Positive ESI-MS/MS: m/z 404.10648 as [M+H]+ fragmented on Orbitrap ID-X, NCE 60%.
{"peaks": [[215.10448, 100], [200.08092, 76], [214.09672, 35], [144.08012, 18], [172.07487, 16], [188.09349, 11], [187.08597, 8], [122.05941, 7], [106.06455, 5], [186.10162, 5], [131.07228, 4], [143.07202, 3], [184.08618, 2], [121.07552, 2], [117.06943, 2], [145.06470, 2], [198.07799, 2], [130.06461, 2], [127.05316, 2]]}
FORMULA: C19H18FN3O4S
SMILES: c1cc(S(=O)(=O)Nc2cc(-c3ccc(OC)nn3)ccc2C)cc(F)c1OC
